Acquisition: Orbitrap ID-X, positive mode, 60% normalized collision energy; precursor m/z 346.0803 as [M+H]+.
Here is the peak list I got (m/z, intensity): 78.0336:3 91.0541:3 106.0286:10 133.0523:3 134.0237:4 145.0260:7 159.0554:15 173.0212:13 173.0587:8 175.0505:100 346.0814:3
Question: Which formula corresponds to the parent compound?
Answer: C17H10F3N3O2
Question: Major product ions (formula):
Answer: 145.0260 C7H4F3+
Question: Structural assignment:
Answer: Cc1nc2cc(-c3noc(-c4ccccc4C(F)(F)F)n3)ccc2o1
